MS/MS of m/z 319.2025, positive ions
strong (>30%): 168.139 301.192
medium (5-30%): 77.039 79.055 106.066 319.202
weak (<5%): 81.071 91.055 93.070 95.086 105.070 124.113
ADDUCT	[M+H]+
FORMULA	C18H26N2O3
FRAGMENTS	301.192 C18H25N2O2+; 168.139 C10H18NO+; 124.113 C8H14N+; 106.066 C7H8N+; 91.055 C7H7+; 81.071 C6H9+; 79.055 C6H7+; 77.039 C6H5+
SMILES	CCc1cccc(C(=O)N2CC3(CCOCC3)CCC2CO)n1
INSTRUMENT	Bruker timsTOF Pro 2
COLLISION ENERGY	20/40/60 eV combined
CCS	178.8
